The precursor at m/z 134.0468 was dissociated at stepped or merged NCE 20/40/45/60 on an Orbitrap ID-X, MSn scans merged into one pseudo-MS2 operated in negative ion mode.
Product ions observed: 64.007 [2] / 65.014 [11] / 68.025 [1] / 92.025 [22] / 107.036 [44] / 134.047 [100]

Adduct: [M-H]-
Neutral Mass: 135.0545
Precursor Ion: C5H4N5-
Formula: C5H5N5
Class: Organoheterocyclic compounds > Imidazopyrimidines > Purines and purine derivatives
Smiles: Nc1ncnc2nc[nH]c12
Name: adenine
Reported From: Homo sapiens, Escherichia coli, Caenorhabditis elegans, Angelica sinensis and 3 more
